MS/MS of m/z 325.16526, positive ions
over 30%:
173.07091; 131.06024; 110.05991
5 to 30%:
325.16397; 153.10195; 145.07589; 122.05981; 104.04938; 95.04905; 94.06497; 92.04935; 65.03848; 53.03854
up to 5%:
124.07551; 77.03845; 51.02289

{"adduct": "[M+H]+", "neutral_mass": "324.1586", "formula": "C18H20N4O2", "precursor_ion": "C18H21N4O2+", "fragments": "173.07091 C10H9N2O+; 153.10195 C8H13N2O+; 131.06024 C8H7N2+; 122.05981 C7H8NO+; 110.05991 C6H8NO+", "diagnostic_ions": "77.03845 = phenyl", "rdbe": "11", "smiles": "COc1ncccc1CN(C)C(=O)CCc1nc2ccccc2[nH]1", "name": "3-(1H-1,3-BENZODIAZOL-2-YL)-N-[(2-METHOXYPYRIDIN-3-YL)METHYL]-N-METHYLPROPANAMIDE", "instrument": "Orbitrap ID-X, MSn scans merged into one pseudo-MS2", "collision_energy": "merged NCE 20/30/40/60"}
